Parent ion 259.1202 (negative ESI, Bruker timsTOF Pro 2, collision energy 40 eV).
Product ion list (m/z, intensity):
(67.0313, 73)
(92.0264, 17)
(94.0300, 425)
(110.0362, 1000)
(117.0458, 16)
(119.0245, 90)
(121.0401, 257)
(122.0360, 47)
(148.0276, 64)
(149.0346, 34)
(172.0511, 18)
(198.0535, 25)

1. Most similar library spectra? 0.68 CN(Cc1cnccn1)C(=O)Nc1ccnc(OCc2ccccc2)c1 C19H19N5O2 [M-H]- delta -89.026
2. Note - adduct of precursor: [M-H]-
3. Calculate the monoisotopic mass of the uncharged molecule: 260.1273
4. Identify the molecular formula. C13H16N4O2
5. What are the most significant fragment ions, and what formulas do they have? 121.0401 C6H5N2O-, 110.0362 C4H4N3O-, 94.0300 C5H4NO-
6. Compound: N-{[2-(propan-2-yloxy)pyridin-3-yl]methyl}-1H-pyrazole-3-carboxamide
7. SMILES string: CC(C)Oc1ncccc1CNC(=O)c1cc[nH]n1
